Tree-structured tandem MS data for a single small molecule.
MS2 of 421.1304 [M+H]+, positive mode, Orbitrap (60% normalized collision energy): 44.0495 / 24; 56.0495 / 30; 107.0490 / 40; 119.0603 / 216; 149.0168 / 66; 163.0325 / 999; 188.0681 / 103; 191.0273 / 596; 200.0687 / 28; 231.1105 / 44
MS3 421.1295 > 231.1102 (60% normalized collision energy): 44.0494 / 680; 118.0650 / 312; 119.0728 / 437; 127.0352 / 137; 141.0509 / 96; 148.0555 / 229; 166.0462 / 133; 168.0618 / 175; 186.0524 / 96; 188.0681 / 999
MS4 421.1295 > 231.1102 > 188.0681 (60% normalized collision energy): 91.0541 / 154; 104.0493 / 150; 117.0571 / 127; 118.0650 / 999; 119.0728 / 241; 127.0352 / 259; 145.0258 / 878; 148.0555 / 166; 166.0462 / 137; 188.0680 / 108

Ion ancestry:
C20H20F3N4OS+ -(C9H6N2OS)-> C11H14F3N2+ -(C2H5N)-> C9H9F3N+
Formula	C20H19F3N4OS
Smiles	c1(C(F)(F)F)cccc(N2CCN(C(=O)CSc3nc4ccccc4[nH]3)CC2)c1
